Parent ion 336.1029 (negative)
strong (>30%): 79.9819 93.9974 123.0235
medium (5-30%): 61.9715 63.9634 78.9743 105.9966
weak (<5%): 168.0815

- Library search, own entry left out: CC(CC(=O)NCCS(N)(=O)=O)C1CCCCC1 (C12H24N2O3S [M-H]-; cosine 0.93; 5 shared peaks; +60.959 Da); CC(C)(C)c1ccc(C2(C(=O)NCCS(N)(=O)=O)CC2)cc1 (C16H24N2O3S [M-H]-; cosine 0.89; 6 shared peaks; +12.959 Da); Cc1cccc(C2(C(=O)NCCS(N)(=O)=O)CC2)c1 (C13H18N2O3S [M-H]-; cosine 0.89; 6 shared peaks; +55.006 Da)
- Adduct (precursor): [M-H]-
- Best-fit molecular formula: C15H19N3O4S
- Can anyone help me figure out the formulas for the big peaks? 123.0235 C2H7N2O2S-, 93.9974 CH4NO2S-, 79.9819 H2NO2S-
- Rings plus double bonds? 8
- SMILES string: c1ccccc1-c1oc(CCC(=O)NCCS(N)(=O)=O)nc1C
- Instrument: Bruker timsTOF Pro 2
- CE: 40 eV
- CCS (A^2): 179.7
